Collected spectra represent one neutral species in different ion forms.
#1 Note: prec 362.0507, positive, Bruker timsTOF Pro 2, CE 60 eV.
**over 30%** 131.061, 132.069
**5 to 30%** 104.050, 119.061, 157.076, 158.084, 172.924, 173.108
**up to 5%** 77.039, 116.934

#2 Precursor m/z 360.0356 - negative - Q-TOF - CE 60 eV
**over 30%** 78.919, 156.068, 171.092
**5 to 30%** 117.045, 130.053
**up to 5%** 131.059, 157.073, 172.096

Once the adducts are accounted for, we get 361.0434 from 362.0507 as [M+H]+; 361.0429 from 360.0356 as [M-H]-.
{"formula": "C16H16BrN3O2", "fragments": "from the [M-H]- precursor, 171.092 C11H11N2-; 156.068 C10H8N2-; 130.053 C8H6N2-; 117.045 C7H5N2-; 78.919 Br-", "smiles": "CCCC(NC(=O)c1ccc(Br)o1)c1nc2ccccc2[nH]1", "name": "N-[1-(1H-1,3-benzodiazol-2-yl)butyl]-5-bromofuran-2-carboxamide"}
